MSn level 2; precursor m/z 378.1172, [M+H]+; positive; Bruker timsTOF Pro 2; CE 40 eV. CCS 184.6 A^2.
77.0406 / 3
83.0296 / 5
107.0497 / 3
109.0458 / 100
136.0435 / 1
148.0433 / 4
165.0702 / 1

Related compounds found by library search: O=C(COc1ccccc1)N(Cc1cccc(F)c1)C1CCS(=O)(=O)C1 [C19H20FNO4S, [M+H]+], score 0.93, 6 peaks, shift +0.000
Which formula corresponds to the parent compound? C19H20FNO4S
Which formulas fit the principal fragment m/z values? 148.0433 C5H10NO2S+, 109.0458 C7H6F+
Proposed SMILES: O=C(COc1ccccc1)N(Cc1ccccc1F)C1CCS(=O)(=O)C1
